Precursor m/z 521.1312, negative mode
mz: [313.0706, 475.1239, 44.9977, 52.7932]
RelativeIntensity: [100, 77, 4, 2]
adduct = [M+HCOO]-
formula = C23H24O11
precursor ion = C24H25O13-
fragments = 475.1239 C23H23O11-; 313.0706 C17H13O6-; 44.9977 CHO2-
class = Flavonoids
name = linaroside
smiles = COc1ccc(-c2cc(=O)c3c(O)c(OC)c(OC4OC(CO)C(O)C(O)C4O)cc3o2)cc1
reported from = Linaria sessilis, Linaria kokanica, Lantana camara, Linaria kurdica
instrument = Orbitrap ID-X
collision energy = NCE 20
